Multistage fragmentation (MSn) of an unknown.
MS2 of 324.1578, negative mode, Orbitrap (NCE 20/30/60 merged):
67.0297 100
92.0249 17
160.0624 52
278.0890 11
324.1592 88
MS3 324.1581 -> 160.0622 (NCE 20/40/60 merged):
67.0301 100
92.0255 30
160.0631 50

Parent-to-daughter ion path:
C16H18N7O- -(C9H12N2O)-> C7H6N5-
Q: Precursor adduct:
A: [M-H]-
Q: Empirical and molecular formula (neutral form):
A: C16H19N7O
Q: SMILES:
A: OC1CC(Cn2cccn2)CC1Nc1nccc(-n2ccnc2)n1
Q: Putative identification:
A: rac-(1R,2R)-2-{[4-(1H-imidazol-1-yl)pyrimidin-2-yl]amino}-4-[(1H-pyrazol-1-yl)methyl]cyclopentan-1-ol
